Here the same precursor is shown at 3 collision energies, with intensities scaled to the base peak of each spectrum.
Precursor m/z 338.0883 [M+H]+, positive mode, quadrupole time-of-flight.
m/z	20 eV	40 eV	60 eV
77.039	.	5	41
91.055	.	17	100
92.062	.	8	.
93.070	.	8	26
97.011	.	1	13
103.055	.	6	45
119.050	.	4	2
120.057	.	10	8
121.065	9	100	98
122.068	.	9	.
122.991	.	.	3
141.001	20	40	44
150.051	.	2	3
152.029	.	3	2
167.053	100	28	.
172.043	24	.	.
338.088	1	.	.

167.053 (C9H11OS+) rules the low-energy spectrum, and 91.055 (C7H7+) rules the high-energy one.
FORMULA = C16H19NO3S2
SMILES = CC(c1ccc(S(C)=O)cc1)N(C)Cc1csc(C(=O)O)c1
